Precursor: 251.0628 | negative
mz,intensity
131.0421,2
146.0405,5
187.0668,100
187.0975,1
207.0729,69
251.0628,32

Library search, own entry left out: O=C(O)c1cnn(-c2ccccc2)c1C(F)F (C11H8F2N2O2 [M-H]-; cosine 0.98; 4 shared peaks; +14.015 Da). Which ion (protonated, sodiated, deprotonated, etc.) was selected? [M-H]-. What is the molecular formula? C12H10F2N2O2. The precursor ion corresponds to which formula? C12H9F2N2O2-. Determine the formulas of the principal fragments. 207.0729 C11H9F2N2-; 187.0668 C11H8FN2-. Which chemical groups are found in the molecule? carboxylic acid, benzene ring, pyrazole. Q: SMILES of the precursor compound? Cc1nn(-c2ccccc2)c(C(F)F)c1C(=O)O. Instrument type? Orbitrap ID-X. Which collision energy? NCE 15%.
